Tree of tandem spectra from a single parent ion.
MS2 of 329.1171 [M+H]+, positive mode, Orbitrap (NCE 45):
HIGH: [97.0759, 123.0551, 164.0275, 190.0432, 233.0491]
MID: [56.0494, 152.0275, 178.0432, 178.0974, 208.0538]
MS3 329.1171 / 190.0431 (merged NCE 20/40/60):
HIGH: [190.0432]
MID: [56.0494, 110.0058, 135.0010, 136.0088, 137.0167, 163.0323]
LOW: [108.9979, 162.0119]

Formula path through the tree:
C15H17N6OS+, minus C6H9N3O gives C9H8N3S+
FORMULA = C15H16N6OS
SMILES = Cc1cc(C(=O)NC2CN(c3ncnc4ccsc34)C2)n(C)n1
